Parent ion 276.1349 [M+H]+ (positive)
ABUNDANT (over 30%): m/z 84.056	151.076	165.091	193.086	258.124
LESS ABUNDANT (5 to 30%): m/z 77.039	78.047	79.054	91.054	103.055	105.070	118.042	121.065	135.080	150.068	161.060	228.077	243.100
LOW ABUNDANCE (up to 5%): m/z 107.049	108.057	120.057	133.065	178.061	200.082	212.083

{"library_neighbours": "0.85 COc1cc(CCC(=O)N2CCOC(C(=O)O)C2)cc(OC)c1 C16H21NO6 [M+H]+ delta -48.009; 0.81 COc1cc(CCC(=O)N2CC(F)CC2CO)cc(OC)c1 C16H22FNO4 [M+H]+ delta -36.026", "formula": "C14H17N3O3", "fragments": "258.124 C14H16N3O2+; 193.086 C11H13O3+; 165.091 C10H13O2+; 151.076 C9H11O2+; 105.070 C8H9+; 91.054 C7H7+; 84.056 C3H6N3+; 77.039 C6H5+", "neutral_losses": "H2O (water) to 258.124", "diagnostic_ions": "91.054 = benzyl/tropylium; 77.039 = phenyl", "rdbe": "8", "groups": "amide, methoxy, benzene ring, pyrazole", "name": "3-(3,5-dimethoxyphenyl)-N-(1H-pyrazol-3-yl)propanamide", "smiles": "COc1cc(CCC(=O)Nc2cc[nH]n2)cc(OC)c1", "instrument": "Bruker timsTOF Pro 2", "collision_energy": "20/40/60 eV combined", "ccs": "163.3"}
